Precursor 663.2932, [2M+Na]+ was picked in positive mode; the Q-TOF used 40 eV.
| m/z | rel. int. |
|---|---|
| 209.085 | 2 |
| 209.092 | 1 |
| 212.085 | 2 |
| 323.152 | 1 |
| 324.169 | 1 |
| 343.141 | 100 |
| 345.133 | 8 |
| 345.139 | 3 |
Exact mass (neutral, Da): 320.1516. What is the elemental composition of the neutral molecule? C15H21ClN6. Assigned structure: CCCn1nnnc1CN1CCN(c2cccc(Cl)c2)CC1. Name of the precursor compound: 1-(3-chlorophenyl)-4-[(1-propyl-1H-1,2,3,4-tetrazol-5-yl)methyl]piperazine.
